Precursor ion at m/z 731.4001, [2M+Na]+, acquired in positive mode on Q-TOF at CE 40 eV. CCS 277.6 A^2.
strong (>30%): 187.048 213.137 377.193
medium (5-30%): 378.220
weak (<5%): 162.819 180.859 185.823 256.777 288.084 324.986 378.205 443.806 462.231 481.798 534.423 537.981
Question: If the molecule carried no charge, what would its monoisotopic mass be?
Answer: 354.2056
Question: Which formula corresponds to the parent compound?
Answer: C20H26N4O2
Question: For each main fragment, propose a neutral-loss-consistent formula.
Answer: 213.137 C12H18N2Na+, 187.048 C8H8N2NaO2+
Question: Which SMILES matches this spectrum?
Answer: COc1ncc(C)cc1NC(=O)N1CCC(N(C)c2ccccc2)CC1
